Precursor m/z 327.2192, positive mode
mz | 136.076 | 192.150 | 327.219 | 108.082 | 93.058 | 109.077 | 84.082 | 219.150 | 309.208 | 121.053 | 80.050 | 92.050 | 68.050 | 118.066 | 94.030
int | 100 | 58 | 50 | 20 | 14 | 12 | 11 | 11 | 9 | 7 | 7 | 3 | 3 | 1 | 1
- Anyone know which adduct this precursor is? [M+H]+
- Neutral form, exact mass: 326.2107
- Formula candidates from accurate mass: C19H26N4O (+3.9 ppm), C15H31FO6 (+4.5 ppm), C11H30N6O3S (+5.9 ppm), C18H30O5 (+8.0 ppm); 19 CHNOPSFCl formulas within 10 ppm
- What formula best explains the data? C19H26N4O
- Fragment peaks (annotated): 192.150 C11H18N3+, 136.076 C8H10NO+, 108.082 C7H10N+
- functional_groups: amide, pyridine, pyrrolidine
- Structure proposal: n1c(C)cccc1NCC1CCCN1C(=O)c1cc[nH]c1C(C)C
- Compound: 6-methyl-N-({1-[2-(propan-2-yl)-1H-pyrrole-3-carbonyl]pyrrolidin-2-yl}methyl)pyridin-2-amine
- MS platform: Bruker timsTOF Pro 2
- CE: stepped 20/40/60 eV
